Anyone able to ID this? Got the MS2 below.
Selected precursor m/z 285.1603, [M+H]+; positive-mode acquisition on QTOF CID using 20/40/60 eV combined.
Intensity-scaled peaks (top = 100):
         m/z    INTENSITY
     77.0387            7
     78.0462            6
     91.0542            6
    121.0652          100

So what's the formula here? C17H20N2O2
In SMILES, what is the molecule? C(c1ccc(OC)cc1)N(C)C(C(N)=O)c1ccccc1
